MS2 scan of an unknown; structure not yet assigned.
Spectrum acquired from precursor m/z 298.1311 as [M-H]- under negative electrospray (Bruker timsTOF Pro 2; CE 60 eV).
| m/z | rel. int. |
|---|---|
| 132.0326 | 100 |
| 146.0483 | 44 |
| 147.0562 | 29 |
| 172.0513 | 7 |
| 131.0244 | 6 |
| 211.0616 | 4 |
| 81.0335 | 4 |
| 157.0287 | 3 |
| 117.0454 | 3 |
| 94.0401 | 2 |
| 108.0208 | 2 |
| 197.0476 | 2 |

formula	C15H17N5O2
groups	amide, benzene ring, imidazole, pyrazole
smiles	CC(C)n1ccc(NC(=O)c2ccc3[nH]c(=O)n(C)c3c2)n1
name	3-methyl-2-oxo-N-[1-(propan-2-yl)-1H-pyrazol-3-yl]-2,3-dihydro-1H-1,3-benzodiazole-5-carboxamide
